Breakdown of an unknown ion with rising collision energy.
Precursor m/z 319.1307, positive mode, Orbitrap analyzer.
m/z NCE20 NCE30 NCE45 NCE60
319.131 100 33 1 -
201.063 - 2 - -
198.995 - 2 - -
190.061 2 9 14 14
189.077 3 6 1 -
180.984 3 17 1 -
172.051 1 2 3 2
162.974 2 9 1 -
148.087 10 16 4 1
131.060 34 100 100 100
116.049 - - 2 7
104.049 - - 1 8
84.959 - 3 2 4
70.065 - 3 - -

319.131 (C17H15N6O+) is most intense at low collision energy but is overtaken by 131.060 (C8H7N2+) at high collision energy.
{"adduct": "[M+H]+", "fragments": "148.087 C8H10N3+, 131.060 C8H7N2+", "formula": "C17H14N6O", "smiles": "O=C(NCc1nc2ccccc2[nH]1)c1cc(-c2ccncc2)n[nH]1"}
